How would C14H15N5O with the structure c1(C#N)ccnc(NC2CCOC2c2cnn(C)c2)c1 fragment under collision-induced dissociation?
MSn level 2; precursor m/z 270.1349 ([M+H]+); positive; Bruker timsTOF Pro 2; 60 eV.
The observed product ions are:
(76.018 m/z, 197) = C5H2N+ / (77.039 m/z, 148) / (80.049 m/z, 202) = C5H6N+ / (95.061 m/z, 999) = C5H7N2+ / (103.029 m/z, 697) = C6H3N2+ / (105.045 m/z, 212) = C6H5N2+ / (118.053 m/z, 225) = C7H6N2+ / (195.066 m/z, 178) = C11H7N4+
CCS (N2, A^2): 165.3
